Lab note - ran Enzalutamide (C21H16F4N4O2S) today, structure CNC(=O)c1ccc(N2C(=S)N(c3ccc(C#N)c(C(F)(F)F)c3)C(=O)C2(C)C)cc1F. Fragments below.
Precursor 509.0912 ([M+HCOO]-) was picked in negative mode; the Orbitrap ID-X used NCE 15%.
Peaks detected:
INTENSE: [44.9976]
MODERATE: [336.0754 / 463.0844 [C21H15F4N4O2S-]]
FAINT: [193.9979 / 237.1031 / 465.0998 [C21H17F4N4O2S-]]
